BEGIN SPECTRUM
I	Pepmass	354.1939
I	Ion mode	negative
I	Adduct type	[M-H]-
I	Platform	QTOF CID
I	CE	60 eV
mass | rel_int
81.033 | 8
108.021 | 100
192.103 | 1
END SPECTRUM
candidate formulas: C11H27ClFN9O (+0.2 ppm), C19H25N5O2 (+1.0 ppm), C15H30FNO7 (+1.5 ppm), C11H26FN7O5 (+9.1 ppm); 33 CHNOPSFCl formulas within 10 ppm
formula: C19H25N5O2
fragments: 108.021 C4H2N3O-; 81.033 C5H5O-
smiles: CCCC(=O)N1CCCC(C(=O)Nc2cnn(Cc3ccccn3)c2)C1
